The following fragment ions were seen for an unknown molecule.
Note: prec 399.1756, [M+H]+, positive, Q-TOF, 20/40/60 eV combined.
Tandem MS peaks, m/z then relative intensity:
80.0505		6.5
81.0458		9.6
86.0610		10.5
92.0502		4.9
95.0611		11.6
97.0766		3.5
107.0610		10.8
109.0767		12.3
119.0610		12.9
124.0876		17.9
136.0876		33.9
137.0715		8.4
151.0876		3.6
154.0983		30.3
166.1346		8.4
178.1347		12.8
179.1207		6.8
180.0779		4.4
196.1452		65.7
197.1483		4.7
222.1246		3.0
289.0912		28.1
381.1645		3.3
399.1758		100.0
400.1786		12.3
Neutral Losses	H2O (water) to 381.1645
Formula	C17H21F3N6O2
Smiles	CC(C)n1cc(C2OCCC2NC(=O)NCc2cnc(C(F)(F)F)nc2)cn1
